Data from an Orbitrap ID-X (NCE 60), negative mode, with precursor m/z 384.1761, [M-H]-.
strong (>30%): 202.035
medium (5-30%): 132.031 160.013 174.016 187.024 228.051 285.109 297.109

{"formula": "C16H22F3N7O", "fragments": "297.109 C12H12F3N6-; 285.109 C11H12F3N6-; 228.051 C8H5F3N5-; 202.035 C6H3F3N5-; 187.024 C6H2F3N4-; 132.031 C5H2N5-", "groups": "amide, tertiary amine, piperidine, pyrimidine, trifluoromethyl", "smiles": "CCCNC(=O)CN1CCC(Nc2cc(C(F)(F)F)nc3ncnn23)CC1"}
